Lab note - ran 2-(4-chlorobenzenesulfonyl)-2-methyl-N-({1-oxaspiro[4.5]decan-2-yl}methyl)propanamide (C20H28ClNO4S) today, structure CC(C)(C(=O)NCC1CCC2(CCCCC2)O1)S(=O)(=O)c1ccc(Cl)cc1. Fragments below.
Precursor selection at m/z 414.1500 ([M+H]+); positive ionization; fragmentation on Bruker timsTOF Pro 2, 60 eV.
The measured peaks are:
67.055 81
77.039 131
79.055 160
81.071 92
91.055 178
93.071 251
105.070 39
107.086 105
111.000 37
119.086 55
125.016 33
126.092 28
130.972 242
135.117 121
153.047 47
158.967 999
CCS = 197.9
